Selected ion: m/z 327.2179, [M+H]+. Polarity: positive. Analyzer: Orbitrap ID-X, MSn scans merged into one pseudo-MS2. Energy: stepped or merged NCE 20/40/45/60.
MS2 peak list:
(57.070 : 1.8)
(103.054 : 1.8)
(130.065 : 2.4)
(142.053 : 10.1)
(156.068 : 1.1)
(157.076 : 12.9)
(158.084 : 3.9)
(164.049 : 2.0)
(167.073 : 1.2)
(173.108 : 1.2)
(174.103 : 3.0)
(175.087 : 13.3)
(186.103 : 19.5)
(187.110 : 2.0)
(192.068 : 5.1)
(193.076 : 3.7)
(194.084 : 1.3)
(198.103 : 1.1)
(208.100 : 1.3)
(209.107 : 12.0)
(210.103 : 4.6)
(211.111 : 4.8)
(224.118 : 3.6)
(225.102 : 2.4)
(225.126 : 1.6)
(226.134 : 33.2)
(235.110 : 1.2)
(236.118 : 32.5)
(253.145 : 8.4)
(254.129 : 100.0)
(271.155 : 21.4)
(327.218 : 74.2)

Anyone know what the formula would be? C19H26N4O
Report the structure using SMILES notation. Cc1cc(C)c2ccc(N3CCC(C(=O)NC(C)(C)C)C3)nc2n1
